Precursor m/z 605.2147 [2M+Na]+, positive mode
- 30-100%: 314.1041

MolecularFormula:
C12H21NO5S
Annotate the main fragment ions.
314.1041 C12H21NNaO5S+
Which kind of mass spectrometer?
Bruker timsTOF Pro 2
Collision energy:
20 eV
Collision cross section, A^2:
227.4
